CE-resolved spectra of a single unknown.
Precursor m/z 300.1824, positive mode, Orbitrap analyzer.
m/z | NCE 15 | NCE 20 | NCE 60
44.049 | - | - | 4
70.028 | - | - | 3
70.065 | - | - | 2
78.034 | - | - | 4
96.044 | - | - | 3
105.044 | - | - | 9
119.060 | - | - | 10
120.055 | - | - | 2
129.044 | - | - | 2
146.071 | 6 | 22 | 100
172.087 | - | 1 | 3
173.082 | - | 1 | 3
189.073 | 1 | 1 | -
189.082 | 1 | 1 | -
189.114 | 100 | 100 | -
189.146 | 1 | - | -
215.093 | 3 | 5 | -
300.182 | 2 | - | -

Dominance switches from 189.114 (C10H13N4+) to 146.071 (C8H8N3+) across the collision energy range.
Q: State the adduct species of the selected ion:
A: [M+H]+
Q: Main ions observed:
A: 189.114 C10H13N4+; 146.071 C8H8N3+; 119.060 C7H7N2+
Q: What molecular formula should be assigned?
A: C16H21N5O
Q: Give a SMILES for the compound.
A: N#Cc1cccnc1N1CCN(C(=O)NCC2CCC2)CC1
